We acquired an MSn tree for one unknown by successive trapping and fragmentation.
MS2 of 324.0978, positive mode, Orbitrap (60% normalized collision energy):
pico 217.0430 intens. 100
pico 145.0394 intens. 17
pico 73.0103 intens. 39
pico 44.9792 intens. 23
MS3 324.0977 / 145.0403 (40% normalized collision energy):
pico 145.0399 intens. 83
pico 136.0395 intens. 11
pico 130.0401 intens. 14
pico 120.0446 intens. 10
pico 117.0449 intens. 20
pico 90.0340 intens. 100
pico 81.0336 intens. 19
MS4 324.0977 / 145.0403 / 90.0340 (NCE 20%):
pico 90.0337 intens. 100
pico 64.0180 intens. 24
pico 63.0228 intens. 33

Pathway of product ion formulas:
C15H16F2N3OS+, minus C7H11F2NS gives C8H5N2O+, minus C2HNO gives C6H4N+
adduct	[M+H]+
formula	C15H15F2N3OS
smiles	c1(-c2nc(C)cs2)ccc(NC(=O)N2CCC(F)(F)C2)cc1
